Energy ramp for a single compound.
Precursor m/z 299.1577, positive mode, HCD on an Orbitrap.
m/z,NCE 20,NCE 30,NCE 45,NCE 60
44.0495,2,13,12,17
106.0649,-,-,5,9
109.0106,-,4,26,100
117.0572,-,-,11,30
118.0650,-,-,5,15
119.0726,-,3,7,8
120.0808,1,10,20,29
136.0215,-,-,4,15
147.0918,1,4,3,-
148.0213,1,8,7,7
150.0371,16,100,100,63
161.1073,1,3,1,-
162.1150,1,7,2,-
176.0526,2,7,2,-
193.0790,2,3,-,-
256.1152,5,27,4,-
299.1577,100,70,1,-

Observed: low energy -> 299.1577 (C18H23N2S+) base peak; high energy -> 109.0106 (C6H5S+) base peak.
ADDUCT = [M+H]+
FRAGMENTS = 256.1152 C16H18NS+, 150.0371 C8H8NS+, 136.0215 C7H6NS+, 120.0808 C8H10N+, 118.0650 C8H8N+, 117.0572 C8H7N+, 109.0106 C6H5S+, 44.0495 C2H6N+
FORMULA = C18H22N2S
SMILES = Cc1ccc(Sc2ccccc2N2CCNCC2)c(C)c1
NAME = Vortioxetine
